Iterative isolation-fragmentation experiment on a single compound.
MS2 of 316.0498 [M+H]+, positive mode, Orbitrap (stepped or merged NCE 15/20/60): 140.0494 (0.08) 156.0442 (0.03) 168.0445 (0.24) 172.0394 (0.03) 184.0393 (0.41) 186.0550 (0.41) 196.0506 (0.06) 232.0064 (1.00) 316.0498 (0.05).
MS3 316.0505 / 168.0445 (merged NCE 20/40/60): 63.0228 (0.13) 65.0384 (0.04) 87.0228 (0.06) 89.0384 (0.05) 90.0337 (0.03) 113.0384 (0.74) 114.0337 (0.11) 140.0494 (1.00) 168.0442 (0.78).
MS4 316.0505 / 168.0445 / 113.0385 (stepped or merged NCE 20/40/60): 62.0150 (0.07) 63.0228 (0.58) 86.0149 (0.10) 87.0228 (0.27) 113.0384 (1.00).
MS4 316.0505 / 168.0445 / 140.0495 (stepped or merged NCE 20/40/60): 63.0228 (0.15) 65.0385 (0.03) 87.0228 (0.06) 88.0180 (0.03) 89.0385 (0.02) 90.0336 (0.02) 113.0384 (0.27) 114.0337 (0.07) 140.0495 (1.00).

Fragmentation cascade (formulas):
C13H10N5O3S+, minus C2H4N4O2S gives C11H6NO+, minus C2HNO gives C9H5+
C13H10N5O3S+, minus C2H4N4O2S gives C11H6NO+, minus CO gives C10H6N+
1. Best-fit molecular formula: C13H9N5O3S
2. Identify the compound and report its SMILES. O=C1Nc2ccc(S(=O)(=O)Nc3ncn[nH]3)c3cccc1c23
